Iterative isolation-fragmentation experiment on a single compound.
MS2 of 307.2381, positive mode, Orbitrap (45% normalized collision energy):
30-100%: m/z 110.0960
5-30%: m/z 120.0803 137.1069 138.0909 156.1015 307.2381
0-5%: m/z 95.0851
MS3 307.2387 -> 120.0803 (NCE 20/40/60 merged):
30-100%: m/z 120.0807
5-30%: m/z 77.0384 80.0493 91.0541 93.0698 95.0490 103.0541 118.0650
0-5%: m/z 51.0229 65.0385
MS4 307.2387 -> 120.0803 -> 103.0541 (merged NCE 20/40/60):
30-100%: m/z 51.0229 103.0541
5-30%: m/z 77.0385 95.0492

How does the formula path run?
C18H31N2O2+ -(C10H21NO2)-> C8H10N+ -(H3N)-> C8H7+
Question: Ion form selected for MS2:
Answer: [M+H]+
Question: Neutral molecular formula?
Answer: C18H30N2O2
Question: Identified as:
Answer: rac-(3aR,6aS)-N-{3-oxaspiro[5.5]undecan-9-yl}-octahydrocyclopenta[b]pyrrole-3a-carboxamide
Question: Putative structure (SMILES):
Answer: C1CC(NC(=O)C23CCCC2NCC3)CCC12CCOCC2
